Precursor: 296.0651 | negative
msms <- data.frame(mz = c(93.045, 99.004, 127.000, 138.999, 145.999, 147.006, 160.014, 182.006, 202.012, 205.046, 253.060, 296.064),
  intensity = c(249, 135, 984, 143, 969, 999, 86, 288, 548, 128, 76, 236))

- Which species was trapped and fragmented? [M-H]-
- Formula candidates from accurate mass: C13H10F3N3O2 (-0.5 ppm), C11H15N5OS2 (+1.9 ppm), C16H9F2N3O (+3.4 ppm), C9H20N3O2PS2 (-3.6 ppm), C10H19NO5S2 (+6.4 ppm); 46 CHNOPSFCl formulas within 10 ppm
- Formula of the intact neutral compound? C13H10F3N3O2
- Annotated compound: 2,3,6-trifluoro-5-{1H,4H,5H,6H,7H-pyrazolo[4,3-c]pyridine-5-carbonyl}phenol
- Translate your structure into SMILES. O=C(c1cc(F)c(F)c(O)c1F)N1CCc2[nH]ncc2C1
- Instrument: Bruker timsTOF Pro 2
- CE: 40 eV
- Collision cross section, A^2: 175.3
